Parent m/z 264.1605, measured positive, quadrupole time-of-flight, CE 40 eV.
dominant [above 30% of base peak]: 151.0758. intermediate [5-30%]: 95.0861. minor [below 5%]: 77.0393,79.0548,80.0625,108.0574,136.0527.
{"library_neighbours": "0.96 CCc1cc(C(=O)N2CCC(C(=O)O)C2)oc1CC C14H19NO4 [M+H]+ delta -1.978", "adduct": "[M+H]+", "formula": "C15H21NO3", "fragments": "151.0758 C9H11O2+, 95.0861 C7H11+", "groups": "amide, furan", "smiles": "C=CC1OCCC1NC(=O)c1cc(CC)c(CC)o1"}
